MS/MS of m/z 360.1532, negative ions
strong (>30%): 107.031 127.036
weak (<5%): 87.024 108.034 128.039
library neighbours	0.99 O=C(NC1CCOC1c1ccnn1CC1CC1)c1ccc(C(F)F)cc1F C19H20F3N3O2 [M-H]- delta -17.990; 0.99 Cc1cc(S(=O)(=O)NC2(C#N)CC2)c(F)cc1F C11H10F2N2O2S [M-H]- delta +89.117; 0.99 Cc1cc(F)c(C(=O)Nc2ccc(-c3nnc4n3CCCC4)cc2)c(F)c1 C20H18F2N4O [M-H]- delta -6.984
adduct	[M-H]-
candidate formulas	C19H21F2N3O2 (+0.8 ppm), C16H25F2N3O2S (-8.5 ppm), C18H23N3O5 (-9.1 ppm); 65 CHNOPSFCl formulas within 10 ppm
formula	C19H21F2N3O2
precursor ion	C19H20F2N3O2-
groups	amide; benzene ring; pyrazole; aryl fluoride
smiles	Cc1ccc(F)c(C(=O)NC2CCOC2c2ccnn2CC2CC2)c1F
instrument	Bruker timsTOF Pro 2
collision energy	40 eV
ccs	186.5
